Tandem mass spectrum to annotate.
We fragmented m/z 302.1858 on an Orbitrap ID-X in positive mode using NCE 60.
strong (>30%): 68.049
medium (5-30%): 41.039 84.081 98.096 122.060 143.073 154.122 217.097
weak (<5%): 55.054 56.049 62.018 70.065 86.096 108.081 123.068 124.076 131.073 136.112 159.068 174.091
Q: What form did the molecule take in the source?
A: [M+H]+
Q: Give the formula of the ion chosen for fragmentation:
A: C17H24N3O2+
Q: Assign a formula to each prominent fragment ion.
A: 122.060 C7H8NO+; 84.081 C5H10N+; 68.049 C4H6N+
Q: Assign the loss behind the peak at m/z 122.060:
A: C10H16N2O
Q: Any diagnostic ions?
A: 84.081 = tetrahydropyridinium (piperidine type)
Q: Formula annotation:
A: C17H23N3O2
Q: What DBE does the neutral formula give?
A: 8
Q: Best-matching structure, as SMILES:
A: COc1ccc(NC(=O)NCC#CCN2CCCCC2)cc1
